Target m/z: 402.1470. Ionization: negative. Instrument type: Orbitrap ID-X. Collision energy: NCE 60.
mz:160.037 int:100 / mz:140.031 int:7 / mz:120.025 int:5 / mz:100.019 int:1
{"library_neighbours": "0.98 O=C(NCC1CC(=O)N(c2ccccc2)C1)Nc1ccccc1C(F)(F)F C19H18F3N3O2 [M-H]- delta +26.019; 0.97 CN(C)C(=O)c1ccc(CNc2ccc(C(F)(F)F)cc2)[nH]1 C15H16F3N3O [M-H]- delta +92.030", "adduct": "[M-H]-", "neutral_mass": "403.1541", "candidate_formulas": "C18H24F3N3O2S (+0.4 ppm), C11H24F2N7O5P (-0.5 ppm), C11H24F3N9S2 (-1.3 ppm), C15H32Cl2N3O3P (-3.9 ppm); 61 CHNOPSFCl formulas within 5 ppm", "formula": "C18H24F3N3O2S", "fragments": "160.037 C7H5F3N-, 140.031 C7H4F2N-, 120.025 C7H3FN-", "smiles": "O=C(NCC1(N2CCOCC2)CCSCC1)Nc1ccccc1C(F)(F)F"}
